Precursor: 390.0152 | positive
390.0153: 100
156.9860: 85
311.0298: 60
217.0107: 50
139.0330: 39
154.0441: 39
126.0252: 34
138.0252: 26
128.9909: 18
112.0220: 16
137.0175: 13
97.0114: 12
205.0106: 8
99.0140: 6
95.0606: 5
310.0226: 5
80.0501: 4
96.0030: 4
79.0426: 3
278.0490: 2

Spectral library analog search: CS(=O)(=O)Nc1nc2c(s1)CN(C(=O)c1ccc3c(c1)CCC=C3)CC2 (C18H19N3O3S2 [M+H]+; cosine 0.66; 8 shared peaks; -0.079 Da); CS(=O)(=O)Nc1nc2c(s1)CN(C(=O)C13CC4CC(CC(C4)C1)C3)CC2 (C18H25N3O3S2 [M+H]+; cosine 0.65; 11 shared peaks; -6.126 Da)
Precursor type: [M+H]+
Identify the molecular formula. C14H13ClFN3O3S2
Key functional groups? amide, sulfonamide, benzene ring, thiazole, aryl fluoride, aryl chloride
Structural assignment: CS(=O)(=O)Nc1nc2c(s1)CN(C(=O)c1ccc(F)c(Cl)c1)CC2
Which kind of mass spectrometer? Bruker timsTOF Pro 2
Collision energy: 20/40/60 eV combined
Collision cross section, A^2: 192.7
